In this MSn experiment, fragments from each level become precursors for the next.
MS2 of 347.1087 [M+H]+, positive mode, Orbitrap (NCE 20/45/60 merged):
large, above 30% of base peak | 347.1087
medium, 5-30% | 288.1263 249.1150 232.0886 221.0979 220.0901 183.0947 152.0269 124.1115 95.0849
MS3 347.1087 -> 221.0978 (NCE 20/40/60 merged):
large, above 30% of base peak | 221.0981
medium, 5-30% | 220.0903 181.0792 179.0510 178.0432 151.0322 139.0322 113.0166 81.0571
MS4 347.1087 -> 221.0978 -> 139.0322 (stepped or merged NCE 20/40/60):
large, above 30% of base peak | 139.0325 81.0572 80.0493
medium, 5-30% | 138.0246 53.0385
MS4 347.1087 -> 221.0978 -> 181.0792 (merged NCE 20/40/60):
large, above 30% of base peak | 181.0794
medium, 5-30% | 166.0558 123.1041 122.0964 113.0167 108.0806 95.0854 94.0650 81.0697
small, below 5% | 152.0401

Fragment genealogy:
C17H20ClN4S+ -(C6H5ClN)-> C11H15N3S+ -(C5H8N)-> C6H7N2S+
C17H20ClN4S+ -(C6H5ClN)-> C11H15N3S+ -(C2H2N)-> C9H13N2S+
- Deduce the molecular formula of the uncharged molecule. C17H19ClN4S
- Proposed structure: CC1CCC2(CC1)C(Nc1cccc(Cl)c1)=NC(=S)N2CC#N
